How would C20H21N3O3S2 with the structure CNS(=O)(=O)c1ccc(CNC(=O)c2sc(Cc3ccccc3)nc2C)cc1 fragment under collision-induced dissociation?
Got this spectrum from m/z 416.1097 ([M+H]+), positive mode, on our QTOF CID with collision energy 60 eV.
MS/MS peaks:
LARGE [> 30 %]: 91.0545 [C7H7+] 112.0220 [C5H6NS+] 120.0813 188.0532 [C11H10NS+] 216.0482 [C12H10NOS+]. MEDIUM [5–30 %]: 70.9949 72.0028 85.0106 114.0176 144.0808 167.0858 190.0694 [C11H12NS+].
